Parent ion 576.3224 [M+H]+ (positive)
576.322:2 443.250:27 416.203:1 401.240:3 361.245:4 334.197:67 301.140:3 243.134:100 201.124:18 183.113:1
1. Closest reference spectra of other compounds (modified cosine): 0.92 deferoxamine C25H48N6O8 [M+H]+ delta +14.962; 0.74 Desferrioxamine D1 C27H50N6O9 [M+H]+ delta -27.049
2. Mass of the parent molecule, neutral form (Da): 575.3166
3. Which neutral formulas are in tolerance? C31H55Cl2NS2 (-0.3 ppm), C22H42F5N9OS (-0.3 ppm), C25H45N5O10 (-2.6 ppm), C21H49N7O7S2 (+2.8 ppm); 129 CHNOPSFCl formulas within 5 ppm
4. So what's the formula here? C25H45N5O10
5. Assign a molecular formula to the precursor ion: C25H46N5O10+
6. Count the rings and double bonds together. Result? 6
7. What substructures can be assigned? carboxylic acid; amide
8. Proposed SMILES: CC(=O)N(O)CCCCCNC(=O)CCC(=O)N(O)CCCCCNC(=O)CCC(=O)N(O)CCCCC(=O)O
9. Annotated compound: MFO-1
10. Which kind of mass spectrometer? Orbitrap ID-X
11. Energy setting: NCE 20
